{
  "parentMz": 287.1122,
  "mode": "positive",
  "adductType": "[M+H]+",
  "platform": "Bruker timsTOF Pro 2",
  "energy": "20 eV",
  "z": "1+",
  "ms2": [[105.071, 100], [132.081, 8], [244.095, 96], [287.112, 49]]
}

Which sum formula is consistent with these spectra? C12H13F3N4O
Proposed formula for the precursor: C12H14F3N4O+
Canonical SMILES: Cc1ccc(Cc2nnn(CC(O)C(F)(F)F)n2)cc1
